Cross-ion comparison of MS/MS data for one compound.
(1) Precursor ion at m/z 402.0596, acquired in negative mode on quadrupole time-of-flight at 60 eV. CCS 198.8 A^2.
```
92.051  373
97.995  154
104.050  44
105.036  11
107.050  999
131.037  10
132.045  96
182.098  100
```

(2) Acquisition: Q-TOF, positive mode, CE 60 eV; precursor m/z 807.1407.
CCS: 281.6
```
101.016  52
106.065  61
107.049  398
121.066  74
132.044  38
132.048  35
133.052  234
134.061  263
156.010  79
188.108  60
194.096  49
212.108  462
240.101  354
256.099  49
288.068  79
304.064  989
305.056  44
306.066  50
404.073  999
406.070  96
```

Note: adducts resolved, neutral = 403.0669 from 402.0596 as [M-H]-; 403.0667 from 807.1407 as [2M+H]+.
1. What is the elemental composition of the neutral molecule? C18H17N3O4S2
2. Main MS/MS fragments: from the [M-H]- precursor, 182.098 C13H12N-, 132.045 C8H6NO-, 107.050 C7H7O-, 97.995 C3H2N2S-, 92.051 C6H6N-
3. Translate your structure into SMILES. Cc1ccc(OCC(=O)Nc2ccc(S(=O)(=O)Nc3nccs3)cc2)cc1
